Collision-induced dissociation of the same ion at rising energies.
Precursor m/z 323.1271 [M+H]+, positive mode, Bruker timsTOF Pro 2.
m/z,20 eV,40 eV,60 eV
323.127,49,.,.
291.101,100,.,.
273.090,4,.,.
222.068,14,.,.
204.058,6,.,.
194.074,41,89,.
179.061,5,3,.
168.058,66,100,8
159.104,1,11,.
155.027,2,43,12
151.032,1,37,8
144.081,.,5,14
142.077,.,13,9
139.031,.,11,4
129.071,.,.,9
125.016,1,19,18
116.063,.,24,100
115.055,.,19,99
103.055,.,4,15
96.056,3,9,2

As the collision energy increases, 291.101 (C14H16ClN4O+) gives way to 116.063 (C9H8+) as the dominant ion.
Question: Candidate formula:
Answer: C15H19ClN4O2
Question: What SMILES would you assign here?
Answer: COC(c1ccc(Cl)cc1)C(C)NC(=O)C(C)n1cncn1
